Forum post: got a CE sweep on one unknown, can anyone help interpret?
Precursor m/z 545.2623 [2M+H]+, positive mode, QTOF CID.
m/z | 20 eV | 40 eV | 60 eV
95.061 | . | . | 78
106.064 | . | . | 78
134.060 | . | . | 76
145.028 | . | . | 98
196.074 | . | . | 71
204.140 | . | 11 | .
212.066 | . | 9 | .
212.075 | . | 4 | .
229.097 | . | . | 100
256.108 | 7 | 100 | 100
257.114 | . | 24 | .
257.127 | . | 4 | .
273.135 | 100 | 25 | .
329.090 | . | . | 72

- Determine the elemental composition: C14H16N4O2
- Elucidated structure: CCc1[nH]ncc1NC(=O)c1cccc(C(N)=O)c1C
